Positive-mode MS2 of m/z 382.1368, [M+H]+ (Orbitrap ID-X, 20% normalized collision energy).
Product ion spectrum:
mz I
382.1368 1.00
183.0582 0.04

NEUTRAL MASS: 381.1300
CANDIDATE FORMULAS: C18H18F3N3O3 (-1.3 ppm), C13H27ClF3N3S2 (+2.2 ppm), C13H27ClF2NO5P (+3.1 ppm), C13H21F6N3OS (-3.7 ppm); 61 CHNOPSFCl formulas within 5 ppm
FORMULA: C18H18F3N3O3
PRECURSOR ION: C18H19F3N3O3+
SMILES: O=C(NCc1ccc(OC(F)(F)F)cc1)c1cncc(N2CCOCC2)c1
